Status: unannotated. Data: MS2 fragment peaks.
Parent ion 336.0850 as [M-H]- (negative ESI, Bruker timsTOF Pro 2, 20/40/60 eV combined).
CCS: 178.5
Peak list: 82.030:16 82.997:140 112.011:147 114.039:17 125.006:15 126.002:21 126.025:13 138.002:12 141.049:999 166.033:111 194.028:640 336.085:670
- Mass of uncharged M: 337.0919
- What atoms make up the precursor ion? C15H18N3O2S2-
- Which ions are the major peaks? 194.028 C9H8NO2S-; 141.049 C6H9N2S-; 112.011 C4H4N2S-
- Peak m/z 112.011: C4H4N2S-
- m/z 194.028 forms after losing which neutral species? C6H10N2S
- Write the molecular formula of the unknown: C15H19N3O2S2
- From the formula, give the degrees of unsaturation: 8
- Anyone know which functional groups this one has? amide, thiophene, thiazole
- Suggested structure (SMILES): CCc1nc(NC(=O)CCCNC(=O)c2ccsc2)sc1C
- Which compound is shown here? N-(4-ethyl-5-methyl-1,3-thiazol-2-yl)-4-[(thiophen-3-yl)formamido]butanamide
